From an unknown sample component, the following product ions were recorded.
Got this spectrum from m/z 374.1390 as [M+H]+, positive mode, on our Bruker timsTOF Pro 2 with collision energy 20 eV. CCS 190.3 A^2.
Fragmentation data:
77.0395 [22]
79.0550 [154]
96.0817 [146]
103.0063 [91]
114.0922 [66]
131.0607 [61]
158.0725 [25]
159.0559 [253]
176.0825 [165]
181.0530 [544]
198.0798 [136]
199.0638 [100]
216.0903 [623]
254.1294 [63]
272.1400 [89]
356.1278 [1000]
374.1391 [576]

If [M+H]+ is correct, the neutral compound is 374.1390 - 1.0073 = 373.1317 Da.
Formula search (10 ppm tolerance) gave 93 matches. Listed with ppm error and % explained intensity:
C16H19N7O2S -1.0 ppm, 100%
C13H17F2N7O4 +1.9 ppm, 100%
C18H20ClN5O2 +3.1 ppm, 100%
Coverage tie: C18H20ClN5O2 and C16H19N7O2S. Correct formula C18H20ClN5O2, mass error +3.1 ppm, RDBE 11.
Working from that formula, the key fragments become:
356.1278 C18H19ClN5O+, loss of water (H2O)
216.0903 C9H15ClN3O+, loss of C9H6N2O
181.0530 C9H10ClN2+, loss of C9H11N3O2
176.0825 C9H10N3O+, loss of C9H11ClN2O
159.0559 C9H7N2O+, loss of C9H14ClN3O
96.0817 C6H10N+, loss of C12H11ClN4O2
79.0550 C6H7+, loss of C12H14ClN5O2
Q: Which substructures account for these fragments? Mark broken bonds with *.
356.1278 *C1CC(Cn2cc(Cl)cn2)CC1NC(=O)Cc1n[nH]c2ccccc12
216.0903 *NC1CC(Cn2cc(Cl)cn2)CC1O
181.0530 *C1CC(Cn2cc(Cl)cn2)CC1*
176.0825 *NC(=O)Cc1n[nH]c2ccccc12
Structure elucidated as O=C(Cc1n[nH]c2ccccc12)NC1CC(Cn2cc(Cl)cn2)CC1O; its formula is C18H20ClN5O2.
